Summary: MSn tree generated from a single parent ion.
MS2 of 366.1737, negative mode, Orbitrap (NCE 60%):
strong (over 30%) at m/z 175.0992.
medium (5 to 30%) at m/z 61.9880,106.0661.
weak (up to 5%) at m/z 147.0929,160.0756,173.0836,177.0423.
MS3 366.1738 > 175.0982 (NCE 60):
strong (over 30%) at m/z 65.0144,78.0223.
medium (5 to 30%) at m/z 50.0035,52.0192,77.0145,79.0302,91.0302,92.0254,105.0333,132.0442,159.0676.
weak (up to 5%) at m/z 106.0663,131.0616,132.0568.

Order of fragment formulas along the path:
C20H21FN5O- -(C11H10FNO)-> C9H11N4-
Which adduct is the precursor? [M-H]-. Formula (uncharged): C20H22FN5O. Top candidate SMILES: CC(C)c1nnc2ccc(NC(=O)NC3CC(c4cccc(F)c4)C3)cn12.
